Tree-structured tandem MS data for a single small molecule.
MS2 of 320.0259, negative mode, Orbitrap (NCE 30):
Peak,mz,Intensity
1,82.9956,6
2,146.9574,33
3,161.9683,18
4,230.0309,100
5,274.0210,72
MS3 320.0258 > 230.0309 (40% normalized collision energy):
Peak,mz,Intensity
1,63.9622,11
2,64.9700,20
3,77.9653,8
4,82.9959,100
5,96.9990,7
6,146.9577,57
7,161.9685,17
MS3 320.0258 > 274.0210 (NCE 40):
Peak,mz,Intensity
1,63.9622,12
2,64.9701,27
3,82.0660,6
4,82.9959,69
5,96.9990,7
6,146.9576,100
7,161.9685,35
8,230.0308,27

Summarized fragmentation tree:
C11H14NO6S2- -(C2H2O4)-> C9H12NO2S2-
C11H14NO6S2- -(CH2O2)-> C10H12NO4S2-
adduct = [M+HCOO]-
formula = C10H13NO4S2
smiles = O=S(=O)(c1cccs1)N1CCC(C(=O)O)CC1
